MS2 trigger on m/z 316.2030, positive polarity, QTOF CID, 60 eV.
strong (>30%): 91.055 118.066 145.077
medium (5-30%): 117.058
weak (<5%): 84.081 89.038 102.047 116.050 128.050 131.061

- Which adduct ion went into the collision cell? [M+H]+
- Molecular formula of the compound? C18H25N3O2
- Output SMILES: CCC1CN(C(=O)Cc2nn(C)c3ccccc23)CC(CC)O1
